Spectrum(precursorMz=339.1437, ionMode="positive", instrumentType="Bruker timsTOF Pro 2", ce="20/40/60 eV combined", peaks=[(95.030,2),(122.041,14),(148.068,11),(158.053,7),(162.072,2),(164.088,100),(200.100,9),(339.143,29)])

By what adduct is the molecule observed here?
[M+H]+
Exact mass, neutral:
338.1354
Which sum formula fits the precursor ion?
C16H18F3N4O+
Which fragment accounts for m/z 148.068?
C5H8F2N3+
From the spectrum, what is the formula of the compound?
C16H17F3N4O
Double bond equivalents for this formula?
9
Q: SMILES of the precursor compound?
O=C1C(Nc2ccn(CC(F)F)n2)CCCN1c1ccccc1F
Any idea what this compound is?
3-{[1-(2,2-difluoroethyl)-1H-pyrazol-3-yl]amino}-1-(2-fluorophenyl)piperidin-2-one
